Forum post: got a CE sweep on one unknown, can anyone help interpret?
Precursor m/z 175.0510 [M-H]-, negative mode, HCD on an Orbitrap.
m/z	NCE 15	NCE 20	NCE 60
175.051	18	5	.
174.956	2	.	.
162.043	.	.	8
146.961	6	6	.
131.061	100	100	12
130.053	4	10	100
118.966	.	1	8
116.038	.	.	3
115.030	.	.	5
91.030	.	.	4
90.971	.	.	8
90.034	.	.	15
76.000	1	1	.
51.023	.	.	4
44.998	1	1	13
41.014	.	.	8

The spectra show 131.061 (C8H7N2-) as the strongest signal at low energy, with 130.053 (C8H6N2-) taking its place at high energy.
{"formula": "C9H8N2O2", "smiles": "n1cc2ccc(C(=O)O)c(C)n2c1"}
